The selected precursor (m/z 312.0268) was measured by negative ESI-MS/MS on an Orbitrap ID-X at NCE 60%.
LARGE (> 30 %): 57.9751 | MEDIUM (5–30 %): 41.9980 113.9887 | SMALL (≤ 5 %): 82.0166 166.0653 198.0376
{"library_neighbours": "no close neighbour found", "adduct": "[M-H]-", "candidate_formulas": "C7H12F4NO6P (+0.8 ppm), C15H11N3OS2 (-0.9 ppm), C14H7N3O6 (+1.9 ppm), C11H11ClF3NO4 (+3.9 ppm); 38 CHNOPSFCl formulas within 5 ppm", "formula": "C15H11N3OS2", "fragments": "113.9887 C3H2N2OS-", "smiles": "S=c1[nH]nc(CN2c3ccccc3Sc3ccccc32)o1"}
